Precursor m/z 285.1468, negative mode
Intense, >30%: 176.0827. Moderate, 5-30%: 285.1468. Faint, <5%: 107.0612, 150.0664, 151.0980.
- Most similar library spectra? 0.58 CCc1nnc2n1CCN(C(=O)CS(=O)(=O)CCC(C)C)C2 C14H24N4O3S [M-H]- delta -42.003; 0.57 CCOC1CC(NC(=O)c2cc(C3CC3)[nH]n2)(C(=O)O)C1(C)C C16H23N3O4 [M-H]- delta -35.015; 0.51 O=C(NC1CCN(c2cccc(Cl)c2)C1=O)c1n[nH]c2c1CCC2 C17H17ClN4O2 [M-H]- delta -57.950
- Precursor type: [M-H]-
- Molecular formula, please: C14H18N6O
- MS2 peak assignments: 176.0827 C9H10N3O-
- Which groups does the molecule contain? amide, pyrazole
- Putative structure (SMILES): CCc1nnc2n1CCN(C(=O)c1n[nH]c3c1CCC3)C2
- Instrument: Bruker timsTOF Pro 2
- Collision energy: 20 eV
- CCS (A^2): 174.8
